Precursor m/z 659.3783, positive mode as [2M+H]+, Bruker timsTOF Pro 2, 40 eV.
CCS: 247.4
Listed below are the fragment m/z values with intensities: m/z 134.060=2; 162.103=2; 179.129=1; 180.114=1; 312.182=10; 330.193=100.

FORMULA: C17H23N5O2
FRAGMENTS: 330.193 C17H24N5O2+; 312.182 C17H22N5O+
SMILES: Cc1ccc(C(=O)NCC2CC(c3nncn3C)CC2O)c(C)n1
